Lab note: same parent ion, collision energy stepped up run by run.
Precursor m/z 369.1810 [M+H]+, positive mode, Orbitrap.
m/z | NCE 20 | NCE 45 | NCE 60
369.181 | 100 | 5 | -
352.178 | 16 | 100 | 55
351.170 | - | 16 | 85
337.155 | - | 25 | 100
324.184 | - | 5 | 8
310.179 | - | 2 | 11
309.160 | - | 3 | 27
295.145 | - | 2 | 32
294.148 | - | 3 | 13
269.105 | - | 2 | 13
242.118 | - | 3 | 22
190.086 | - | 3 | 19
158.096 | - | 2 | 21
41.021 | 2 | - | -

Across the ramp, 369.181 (C21H25N2O4+) is the base peak at the low end and 337.155 (C20H21N2O3+) at the high end.
{"fragments": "352.178 C21H24N2O3+; 351.170 C21H23N2O3+; 337.155 C20H21N2O3+; 310.179 C20H24NO2+; 309.160 C19H21N2O2+; 295.145 C18H19N2O2+; 294.148 C19H20NO2+; 269.105 C16H15NO3+", "formula": "C21H24N2O4", "smiles": "C1CC2C3CC[N+]4([O-])CC=CC15CC(=O)N(c1cc(OC)c(OC)cc13)C254"}
